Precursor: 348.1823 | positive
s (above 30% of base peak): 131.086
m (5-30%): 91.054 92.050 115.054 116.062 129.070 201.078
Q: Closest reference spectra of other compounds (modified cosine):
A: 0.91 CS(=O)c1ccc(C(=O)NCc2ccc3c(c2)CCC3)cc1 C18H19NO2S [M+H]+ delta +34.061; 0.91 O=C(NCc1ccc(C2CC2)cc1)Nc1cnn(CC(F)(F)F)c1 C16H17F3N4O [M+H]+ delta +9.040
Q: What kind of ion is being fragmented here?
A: [M+H]+
Q: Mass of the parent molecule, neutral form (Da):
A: 347.1746
Q: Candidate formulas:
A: C20H21N5O (+1.2 ppm), C16H26FNO6 (+1.8 ppm), C9H23F2N7O5 (+6.2 ppm), C9H27ClFN9S (-9.3 ppm); 40 CHNOPSFCl formulas within 10 ppm
Q: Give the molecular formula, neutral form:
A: C20H21N5O
Q: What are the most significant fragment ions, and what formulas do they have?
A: 201.078 C10H9N4O+, 131.086 C10H11+, 116.062 C9H8+, 92.050 C6H6N+, 91.054 C7H7+
Q: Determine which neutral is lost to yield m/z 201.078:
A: C10H13N
Q: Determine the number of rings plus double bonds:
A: 13
Q: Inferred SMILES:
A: O=C(NCc1ccc(C2CC2)cc1)Nc1cnn(Cc2ccccn2)c1
Q: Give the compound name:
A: 1-[(4-cyclopropylphenyl)methyl]-3-{1-[(pyridin-2-yl)methyl]-1H-pyrazol-4-yl}urea
Q: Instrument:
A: Bruker timsTOF Pro 2
Q: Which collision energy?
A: 40 eV
Q: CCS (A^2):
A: 191.4
